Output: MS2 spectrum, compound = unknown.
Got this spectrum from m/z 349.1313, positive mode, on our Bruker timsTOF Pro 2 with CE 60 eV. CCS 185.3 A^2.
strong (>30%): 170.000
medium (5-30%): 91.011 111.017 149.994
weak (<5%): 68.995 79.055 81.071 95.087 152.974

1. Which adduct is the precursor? [M+H]+
2. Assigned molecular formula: C14H19F3N4OS
3. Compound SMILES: O=C(Nc1nnc(C(F)(F)F)s1)NC1CCC2CCCCC2C1
4. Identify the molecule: 1-(decahydronaphthalen-2-yl)-3-[5-(trifluoromethyl)-1,3,4-thiadiazol-2-yl]urea
